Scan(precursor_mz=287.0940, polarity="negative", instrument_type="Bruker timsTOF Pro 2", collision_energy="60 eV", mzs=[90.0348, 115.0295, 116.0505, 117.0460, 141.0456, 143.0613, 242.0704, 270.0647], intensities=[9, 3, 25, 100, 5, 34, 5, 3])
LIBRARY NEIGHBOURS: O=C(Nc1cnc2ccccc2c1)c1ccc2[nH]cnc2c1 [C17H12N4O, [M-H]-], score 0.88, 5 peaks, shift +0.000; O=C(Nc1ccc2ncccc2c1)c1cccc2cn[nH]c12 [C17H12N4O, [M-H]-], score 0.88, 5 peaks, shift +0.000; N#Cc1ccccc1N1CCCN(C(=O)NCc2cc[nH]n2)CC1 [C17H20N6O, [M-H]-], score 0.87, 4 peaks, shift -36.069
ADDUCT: [M-H]-
NEUTRAL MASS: 288.1011
FORMULA: C17H12N4O
SMILES: c1c(NC(=O)c2cccc3cn[nH]c23)cnc2ccccc12
NAME: N-(quinolin-3-yl)-1H-indazole-7-carboxamide
